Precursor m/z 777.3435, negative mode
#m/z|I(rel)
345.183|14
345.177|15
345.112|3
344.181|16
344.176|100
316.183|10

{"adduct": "[2M-H]-", "neutral_mass": "389.1739", "formula": "C23H23N3O3", "fragments": "344.176 C22H22N3O-; 316.183 C21H22N3-", "smiles": "Cc1ccnn1-c1ccc(C(=O)N2CCC(C(=O)O)(c3ccccc3)CC2)cc1", "instrument": "Bruker timsTOF Pro 2", "collision_energy": "40 eV", "ccs": "292.8"}
